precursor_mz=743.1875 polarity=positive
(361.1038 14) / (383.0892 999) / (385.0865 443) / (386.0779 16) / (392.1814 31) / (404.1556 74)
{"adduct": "[2M+Na]+", "neutral_mass": "360.0989", "formula": "C17H17ClN4O3", "instrument": "Bruker timsTOF Pro 2", "collision_energy": "20/40/60 eV combined", "ccs": "265.1"}
